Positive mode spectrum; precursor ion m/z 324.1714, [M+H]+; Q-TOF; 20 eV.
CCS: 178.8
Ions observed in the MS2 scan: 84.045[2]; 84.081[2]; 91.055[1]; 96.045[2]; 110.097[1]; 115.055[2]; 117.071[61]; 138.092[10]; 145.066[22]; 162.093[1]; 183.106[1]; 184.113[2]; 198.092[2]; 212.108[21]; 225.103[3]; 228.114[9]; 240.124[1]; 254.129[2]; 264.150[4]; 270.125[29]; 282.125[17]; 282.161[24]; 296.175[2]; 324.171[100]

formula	C19H21N3O2
smiles	O=C1CC(c2noc(C3(c4ccccc4)CC3)n2)CN1CC1CC1
